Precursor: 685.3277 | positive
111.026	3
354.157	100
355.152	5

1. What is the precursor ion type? [2M+Na]+
2. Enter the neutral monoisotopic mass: 331.1685
3. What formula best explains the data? C21H21N3O
4. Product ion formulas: 354.157 C21H21N3NaO+
5. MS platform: Bruker timsTOF Pro 2
6. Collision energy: 40 eV
7. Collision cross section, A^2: 246.6
